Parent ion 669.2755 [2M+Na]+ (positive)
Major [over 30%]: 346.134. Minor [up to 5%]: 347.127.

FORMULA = C19H18FN3O
PRECURSOR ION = C38H36F2N6NaO2+
INSTRUMENT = Bruker timsTOF Pro 2
COLLISION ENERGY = 20 eV
CCS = 242.2
